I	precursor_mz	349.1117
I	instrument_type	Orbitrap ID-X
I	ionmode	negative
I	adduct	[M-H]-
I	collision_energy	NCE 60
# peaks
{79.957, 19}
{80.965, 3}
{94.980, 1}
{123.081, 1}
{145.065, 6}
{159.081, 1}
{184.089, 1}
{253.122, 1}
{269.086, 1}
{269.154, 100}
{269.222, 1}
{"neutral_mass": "350.1188", "candidate_formulas": "C18H22O5S (+0.5 ppm), C13H25F3O3S2 (-2.1 ppm), C20H24Cl2O (-4.1 ppm); 49 CHNOPSFCl formulas within 5 ppm", "formula": "C18H22O5S", "precursor_ion": "C18H21O5S-", "np_class": "Terpenoids > Steroids > Estrane steroids", "smiles": "C12CCC(=O)C1(C)CCC1c3ccc(OS(=O)(=O)O)cc3CCC12", "name": "Estrone sulfate", "main_family": "Hominidae"}
